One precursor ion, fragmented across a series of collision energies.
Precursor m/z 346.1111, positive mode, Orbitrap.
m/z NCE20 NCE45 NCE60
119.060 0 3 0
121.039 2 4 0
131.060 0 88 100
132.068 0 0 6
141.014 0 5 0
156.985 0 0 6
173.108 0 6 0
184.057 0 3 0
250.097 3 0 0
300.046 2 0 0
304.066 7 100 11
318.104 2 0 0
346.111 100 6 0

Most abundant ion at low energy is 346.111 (C18H18ClFN3O+); at high energy it is 131.060 (C8H7N2+).
Ion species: [M+H]+. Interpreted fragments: 304.066 C15H12ClFN3O+; 131.060 C8H7N2+. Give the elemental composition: C18H17ClFN3O. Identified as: 2-CHLORO-6-FLUORO-N-{[1-(PROPAN-2-YL)-1H-1,3-BENZODIAZOL-5-YL]METHYL}BENZAMIDE. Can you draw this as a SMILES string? CC(C)n1cnc2cc(CNC(=O)c3c(F)cccc3Cl)ccc21.
